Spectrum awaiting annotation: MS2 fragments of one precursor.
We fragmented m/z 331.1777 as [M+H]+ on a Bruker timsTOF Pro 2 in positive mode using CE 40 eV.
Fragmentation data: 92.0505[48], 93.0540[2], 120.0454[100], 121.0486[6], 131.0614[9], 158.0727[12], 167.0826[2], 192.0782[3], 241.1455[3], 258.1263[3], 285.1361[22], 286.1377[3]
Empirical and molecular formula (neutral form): C17H22N4O3
Connectivity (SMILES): CCCCc1nc(NC(=O)c2cncc(C)c2)c(C(=O)OCC)[nH]1
